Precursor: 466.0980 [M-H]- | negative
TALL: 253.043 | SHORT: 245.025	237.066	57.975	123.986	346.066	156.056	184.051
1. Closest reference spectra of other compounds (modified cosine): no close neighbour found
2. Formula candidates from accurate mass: C25H17N5O3S (+0.1 ppm), C19H22ClF4N3O2S (-1.0 ppm), C23H24Cl2FNO4 (-2.9 ppm), C21H16F2N7O2P (-3.9 ppm), C23H19F5NO2P (-4.5 ppm); 170 CHNOPSFCl formulas within 5 ppm
3. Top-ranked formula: C25H17N5O3S
4. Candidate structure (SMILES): C(=O)(NN=Cc1ccc(Sc2nc3ccccc3c(=O)n2-c2ccccc2)o1)c1ccncc1
5. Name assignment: N'-({5-[(4-oxo-3-phenyl-3,4-dihydro-2-quinazolinyl)sulfanyl]-2-furyl}methylene)isonicotinohydrazide
6. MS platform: Orbitrap ID-X
7. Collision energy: NCE 30
